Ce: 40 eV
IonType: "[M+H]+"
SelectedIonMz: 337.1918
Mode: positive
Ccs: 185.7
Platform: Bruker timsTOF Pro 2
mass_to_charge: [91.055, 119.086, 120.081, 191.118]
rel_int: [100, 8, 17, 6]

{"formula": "C21H24N2O2", "smiles": "CCC(C(=O)NC1CCN(Cc2ccccc2)C1=O)c1ccccc1"}
